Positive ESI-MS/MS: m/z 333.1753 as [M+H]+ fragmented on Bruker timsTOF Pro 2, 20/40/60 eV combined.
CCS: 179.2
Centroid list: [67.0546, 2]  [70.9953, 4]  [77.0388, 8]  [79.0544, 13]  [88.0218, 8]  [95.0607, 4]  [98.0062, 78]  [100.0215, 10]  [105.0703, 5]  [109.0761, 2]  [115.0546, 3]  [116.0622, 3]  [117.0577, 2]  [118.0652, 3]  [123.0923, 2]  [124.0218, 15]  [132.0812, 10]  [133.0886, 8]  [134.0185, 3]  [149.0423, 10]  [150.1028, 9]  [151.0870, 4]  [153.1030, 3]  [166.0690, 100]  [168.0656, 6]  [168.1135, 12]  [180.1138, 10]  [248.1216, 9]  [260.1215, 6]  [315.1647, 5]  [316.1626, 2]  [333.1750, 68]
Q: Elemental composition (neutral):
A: C17H24N4OS
Q: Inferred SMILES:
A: Cn1ccnc1C1OCCC1NCc1cnc(C2CCCC2)s1
Q: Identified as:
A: (2S,3S)-N-[(2-cyclopentyl-1,3-thiazol-5-yl)methyl]-2-(1-methyl-1H-imidazol-2-yl)oxolan-3-amine
